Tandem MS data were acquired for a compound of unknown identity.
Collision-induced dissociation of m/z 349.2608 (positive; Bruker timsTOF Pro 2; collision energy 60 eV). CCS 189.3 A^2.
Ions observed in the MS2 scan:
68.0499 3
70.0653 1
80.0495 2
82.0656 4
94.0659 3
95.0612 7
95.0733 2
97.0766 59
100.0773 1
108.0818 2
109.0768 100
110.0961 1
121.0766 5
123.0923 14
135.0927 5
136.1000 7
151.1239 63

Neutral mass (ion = [M+H]+): 349.2608 - 1.0073 = 348.2535 Da.
Accurate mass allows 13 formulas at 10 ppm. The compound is C19H32N4O2 (+2.9 ppm, 6 rings plus double bonds).
Annotated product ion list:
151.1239 C9H15N2+, loss of C10H18N2O2
136.1000 C8H12N2+, loss of C11H21N2O2
135.0927 C8H11N2+, loss of C11H22N2O2
123.0923 C7H11N2+, loss of C12H22N2O2
121.0766 C7H9N2+, loss of C12H24N2O2
109.0768 C6H9N2+, loss of C13H24N2O2
97.0766 C5H9N2+, loss of C14H24N2O2
95.0612 C5H7N2+, loss of C14H26N2O2
82.0656 C5H8N+, loss of C14H25N3O2
All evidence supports C19H32N4O2 with the connectivity Cn1cc(CN2CCCCC2C(=O)N2CCOCC2)c(C(C)(C)C)n1.
